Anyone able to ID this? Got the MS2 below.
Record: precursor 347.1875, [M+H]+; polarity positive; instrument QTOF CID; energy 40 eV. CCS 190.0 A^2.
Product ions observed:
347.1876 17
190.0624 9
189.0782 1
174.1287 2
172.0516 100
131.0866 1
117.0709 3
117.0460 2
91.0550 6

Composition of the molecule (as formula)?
C21H22N4O
Elucidated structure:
O=C(c1ncn(-c2ccccc2)n1)N1CCC(Cc2ccccc2)CC1
